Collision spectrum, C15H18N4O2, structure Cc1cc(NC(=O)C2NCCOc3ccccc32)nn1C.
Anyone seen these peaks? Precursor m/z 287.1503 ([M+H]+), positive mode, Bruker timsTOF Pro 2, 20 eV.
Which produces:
High (>30%): 148.077
Mid (5-30%): 112.088, 140.083, 287.152
Low (<5%): 259.157
Ion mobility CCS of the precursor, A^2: 168.3
